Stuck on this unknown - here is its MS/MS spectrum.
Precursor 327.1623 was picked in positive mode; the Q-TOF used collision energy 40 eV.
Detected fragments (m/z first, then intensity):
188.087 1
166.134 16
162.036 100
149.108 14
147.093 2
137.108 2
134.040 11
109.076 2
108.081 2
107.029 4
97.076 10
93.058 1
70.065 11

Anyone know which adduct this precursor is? [M+H]+. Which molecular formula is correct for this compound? C18H19FN4O. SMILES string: Cc1nn(C)cc1C1CCCN1C(=O)c1cc2cc(F)ccc2[nH]1. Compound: 2-[2-(1,3-dimethyl-1H-pyrazol-4-yl)pyrrolidine-1-carbonyl]-5-fluoro-1H-indole.
